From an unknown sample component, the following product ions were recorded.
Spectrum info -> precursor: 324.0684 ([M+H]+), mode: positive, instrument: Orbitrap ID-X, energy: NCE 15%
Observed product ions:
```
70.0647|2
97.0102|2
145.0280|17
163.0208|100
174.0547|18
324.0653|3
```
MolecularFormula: C18H13NO3S
Candidate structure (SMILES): O=C(NCc1cc(-c2ccco2)cs1)c1cc2ccccc2o1
